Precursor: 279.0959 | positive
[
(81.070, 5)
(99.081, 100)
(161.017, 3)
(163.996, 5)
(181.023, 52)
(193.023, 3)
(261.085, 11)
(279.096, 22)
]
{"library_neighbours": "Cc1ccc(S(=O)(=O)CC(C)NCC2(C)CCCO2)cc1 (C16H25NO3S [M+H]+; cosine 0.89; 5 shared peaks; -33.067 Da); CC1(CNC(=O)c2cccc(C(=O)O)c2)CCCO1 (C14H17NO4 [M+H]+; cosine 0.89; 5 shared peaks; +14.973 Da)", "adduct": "[M+H]+", "formula": "C11H13F3N2O3", "smiles": "CC1(CNC(=O)c2ncoc2C(F)(F)F)CCCO1", "name": "N-[(2-methyloxolan-2-yl)methyl]-5-(trifluoromethyl)-1,3-oxazole-4-carboxamide", "instrument": "Bruker timsTOF Pro 2", "collision_energy": "20 eV", "ccs": "153.4"}
